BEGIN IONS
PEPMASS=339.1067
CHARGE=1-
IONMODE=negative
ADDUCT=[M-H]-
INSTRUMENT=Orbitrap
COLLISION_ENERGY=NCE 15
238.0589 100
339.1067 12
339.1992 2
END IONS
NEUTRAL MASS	340.1147
FORMULA	C15H15F3N4O2
SMILES	c1(-c2cnc(NC(=O)NC(C)CO)cn2)cccc(C(F)(F)F)c1
